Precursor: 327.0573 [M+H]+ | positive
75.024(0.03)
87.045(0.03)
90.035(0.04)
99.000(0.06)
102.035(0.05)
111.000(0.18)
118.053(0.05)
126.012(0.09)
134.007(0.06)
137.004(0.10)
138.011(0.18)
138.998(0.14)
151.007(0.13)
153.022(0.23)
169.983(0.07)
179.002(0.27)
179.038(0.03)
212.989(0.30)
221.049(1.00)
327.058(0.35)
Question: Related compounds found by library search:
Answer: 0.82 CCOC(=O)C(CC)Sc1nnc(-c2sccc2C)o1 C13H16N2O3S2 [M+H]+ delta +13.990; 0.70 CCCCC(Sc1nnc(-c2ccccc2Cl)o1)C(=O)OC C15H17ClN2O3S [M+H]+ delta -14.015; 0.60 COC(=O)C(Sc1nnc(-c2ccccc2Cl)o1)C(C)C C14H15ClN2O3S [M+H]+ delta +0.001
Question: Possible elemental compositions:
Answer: C14H15ClN2O3S (+2.6 ppm), C20H10N2OS (-4.2 ppm), C18H15O2PS (-9.2 ppm), C25H7F (-9.7 ppm), C19H15ClOS (-9.8 ppm); 107 CHNOPSFCl formulas within 10 ppm
Question: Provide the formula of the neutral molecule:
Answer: C14H15ClN2O3S
Question: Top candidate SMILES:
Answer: c1ccc(Cl)c(-c2nnc(SC(CC)C(=O)OCC)o2)c1
Question: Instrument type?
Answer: Bruker timsTOF Pro 2
Question: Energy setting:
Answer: stepped 20/40/60 eV
Question: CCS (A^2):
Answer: 172.5
